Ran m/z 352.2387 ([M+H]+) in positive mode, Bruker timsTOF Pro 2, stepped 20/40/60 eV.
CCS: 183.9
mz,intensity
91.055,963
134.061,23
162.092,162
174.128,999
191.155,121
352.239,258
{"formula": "C22H29N3O", "smiles": "c1ccc(CN2CCCC(NC3CCCOC3c3ccncc3)C2)cc1"}
